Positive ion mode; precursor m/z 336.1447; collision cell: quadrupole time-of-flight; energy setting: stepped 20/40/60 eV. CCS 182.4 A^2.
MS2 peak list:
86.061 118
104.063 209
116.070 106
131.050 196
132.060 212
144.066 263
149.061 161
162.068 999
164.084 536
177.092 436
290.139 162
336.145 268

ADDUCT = [M+H]+
FORMULA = C17H21NO6
SMILES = c1(OCC(=O)N2CCOCC2C(=O)O)ccc(C=CC)cc1OC
NAME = 4-{2-[2-methoxy-4-(prop-1-en-1-yl)phenoxy]acetyl}morpholine-3-carboxylic acid
